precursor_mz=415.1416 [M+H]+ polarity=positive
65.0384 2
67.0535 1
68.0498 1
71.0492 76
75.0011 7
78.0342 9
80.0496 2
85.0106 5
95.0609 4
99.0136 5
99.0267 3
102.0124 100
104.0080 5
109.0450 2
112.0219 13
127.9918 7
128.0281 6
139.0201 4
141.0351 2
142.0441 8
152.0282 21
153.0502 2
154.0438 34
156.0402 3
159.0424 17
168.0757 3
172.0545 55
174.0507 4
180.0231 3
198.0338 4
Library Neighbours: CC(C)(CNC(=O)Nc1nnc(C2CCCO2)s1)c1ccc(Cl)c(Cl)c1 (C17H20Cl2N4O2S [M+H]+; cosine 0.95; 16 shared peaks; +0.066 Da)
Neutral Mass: 414.1337
Formula: C18H21F3N4O2S
Fragments: 154.0438 C6H8N3S+; 152.0282 C6H6N3S+; 102.0124 C2H4N3S+; 78.0342 C5H4N+; 71.0492 C4H7O+
Smiles: c1cc(C(F)(F)F)ccc1C(C)(C)CNC(=O)Nc1nnc(C2CCCO2)s1
Instrument: Bruker timsTOF Pro 2
Collision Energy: 60 eV
Ccs: 186.0
